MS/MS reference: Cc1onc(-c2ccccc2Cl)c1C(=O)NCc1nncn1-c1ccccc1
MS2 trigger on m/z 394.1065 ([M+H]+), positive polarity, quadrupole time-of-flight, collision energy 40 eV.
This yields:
131.061; 4 / 146.073; 5 / 150.011; 8 <C8H5ClN+> / 158.072; 6 / 175.099; 5 / 178.006; 100 <C9H5ClNO+>
Collision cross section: 187.1
